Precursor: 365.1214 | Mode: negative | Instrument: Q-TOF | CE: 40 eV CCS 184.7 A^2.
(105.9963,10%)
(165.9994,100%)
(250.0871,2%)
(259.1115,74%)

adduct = [M+HCOO]-
formula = C13H24N2O3S2
smiles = O=C(NCCS(=O)(=O)N1CCSCC1)C1CCCCC1
